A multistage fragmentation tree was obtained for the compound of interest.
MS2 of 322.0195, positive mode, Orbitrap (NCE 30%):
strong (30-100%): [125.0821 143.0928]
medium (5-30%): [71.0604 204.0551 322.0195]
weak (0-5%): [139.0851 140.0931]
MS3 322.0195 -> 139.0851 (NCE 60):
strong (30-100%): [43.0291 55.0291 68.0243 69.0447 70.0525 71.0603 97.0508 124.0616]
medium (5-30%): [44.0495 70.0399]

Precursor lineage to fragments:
C9H13ClN5O2S2+ -(C4H4ClO2S2)-> C5H9N5+
Identify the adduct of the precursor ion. [M+H]+
Neutral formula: C9H12ClN5O2S2
What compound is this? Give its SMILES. CN(C)c1n[nH]c(CNS(=O)(=O)c2sccc2Cl)n1
